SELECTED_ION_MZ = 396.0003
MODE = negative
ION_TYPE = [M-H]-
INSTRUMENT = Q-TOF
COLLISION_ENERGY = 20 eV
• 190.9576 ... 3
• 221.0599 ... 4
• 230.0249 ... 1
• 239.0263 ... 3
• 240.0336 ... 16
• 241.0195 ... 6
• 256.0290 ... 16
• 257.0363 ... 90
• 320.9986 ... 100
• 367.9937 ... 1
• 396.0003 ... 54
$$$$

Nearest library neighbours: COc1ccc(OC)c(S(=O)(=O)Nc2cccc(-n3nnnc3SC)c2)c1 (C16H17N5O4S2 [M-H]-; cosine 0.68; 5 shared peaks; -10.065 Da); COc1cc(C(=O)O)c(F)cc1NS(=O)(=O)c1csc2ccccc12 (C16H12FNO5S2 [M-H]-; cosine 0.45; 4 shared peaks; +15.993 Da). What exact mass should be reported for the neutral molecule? 397.0070. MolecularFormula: C14H12ClN5O3S2. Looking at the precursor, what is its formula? C14H11ClN5O3S2-. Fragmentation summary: 190.9576 C6H4ClO3S-. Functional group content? phenol; aniline nitrogen; sulfonamide; thioether; benzene ring; aryl chloride. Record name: 3-chloro-2-hydroxy-N-{3-[5-(methylsulfanyl)-1H-1,2,3,4-tetrazol-1-yl]phenyl}benzene-1-sulfonamide. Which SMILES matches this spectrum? O=S(=O)(Nc1cccc(-n2nnnc2SC)c1)c1cccc(Cl)c1O.
